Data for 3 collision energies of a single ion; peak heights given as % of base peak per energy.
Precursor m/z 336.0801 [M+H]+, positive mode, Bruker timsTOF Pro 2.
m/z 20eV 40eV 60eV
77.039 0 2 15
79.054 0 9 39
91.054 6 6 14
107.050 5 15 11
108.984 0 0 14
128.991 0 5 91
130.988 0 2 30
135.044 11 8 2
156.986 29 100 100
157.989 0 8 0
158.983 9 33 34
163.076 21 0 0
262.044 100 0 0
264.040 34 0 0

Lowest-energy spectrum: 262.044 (C14H10ClFNO+) on top. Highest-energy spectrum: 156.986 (C7H3ClFO+) on top.
- What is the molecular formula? C17H15ClFNO3
- Structure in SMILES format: CCOC(=O)C(NC(=O)c1cc(Cl)ccc1F)c1ccccc1
